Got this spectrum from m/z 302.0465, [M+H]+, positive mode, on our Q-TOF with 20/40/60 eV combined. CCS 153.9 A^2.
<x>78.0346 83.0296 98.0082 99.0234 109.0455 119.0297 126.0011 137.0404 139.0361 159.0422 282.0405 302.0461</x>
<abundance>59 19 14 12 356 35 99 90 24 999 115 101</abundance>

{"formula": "C13H10F3NO2S", "smiles": "O=S(=O)(Cc1ccccc1C(F)(F)F)c1ccccn1", "name": "2-{[2-(trifluoromethyl)phenyl]methanesulfonyl}pyridine"}
